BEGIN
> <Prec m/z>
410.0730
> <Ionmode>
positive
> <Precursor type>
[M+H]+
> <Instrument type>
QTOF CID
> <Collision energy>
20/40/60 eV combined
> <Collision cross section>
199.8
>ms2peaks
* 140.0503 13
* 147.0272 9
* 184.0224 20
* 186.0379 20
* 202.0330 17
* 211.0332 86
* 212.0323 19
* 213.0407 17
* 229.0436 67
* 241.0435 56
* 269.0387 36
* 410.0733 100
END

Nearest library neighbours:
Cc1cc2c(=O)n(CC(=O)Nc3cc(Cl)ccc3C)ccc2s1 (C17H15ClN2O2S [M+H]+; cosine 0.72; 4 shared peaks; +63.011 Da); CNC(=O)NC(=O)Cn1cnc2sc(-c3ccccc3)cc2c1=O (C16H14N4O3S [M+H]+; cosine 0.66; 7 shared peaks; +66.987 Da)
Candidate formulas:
C11H25ClN3O5PS2 (-1.1 ppm), C21H16ClN3O2S (+1.3 ppm), C19H7N9O3 (-3.6 ppm), C14H23Cl2F2NO4S (-8.7 ppm), C9H22Cl2N7O3PS (+9.2 ppm); 223 CHNOPSFCl formulas within 10 ppm
Chemical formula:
C21H16ClN3O2S
Index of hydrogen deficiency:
15
In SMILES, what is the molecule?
c1cc(C)c(NC(=O)Cn2cnc3scc(-c4ccccc4)c3c2=O)cc1Cl
